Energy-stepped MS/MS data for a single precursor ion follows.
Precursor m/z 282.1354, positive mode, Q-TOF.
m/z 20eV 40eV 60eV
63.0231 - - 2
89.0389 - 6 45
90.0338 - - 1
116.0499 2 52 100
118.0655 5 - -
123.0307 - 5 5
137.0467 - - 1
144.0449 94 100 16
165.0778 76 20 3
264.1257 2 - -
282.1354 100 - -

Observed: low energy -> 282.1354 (C15H16N5O+) base peak; high energy -> 116.0499 (C8H6N+) base peak.
ADDUCT: [M+H]+
FRAGMENTS: 165.0778 C7H9N4O+; 144.0449 C9H6NO+; 116.0499 C8H6N+
FORMULA: C15H15N5O
SMILES: O=C(Nc1nnc2n1CCCC2)c1cc2ccccn2c1
NAME: N-{5H,6H,7H,8H-[1,2,4]triazolo[4,3-a]pyridin-3-yl}indolizine-2-carboxamide
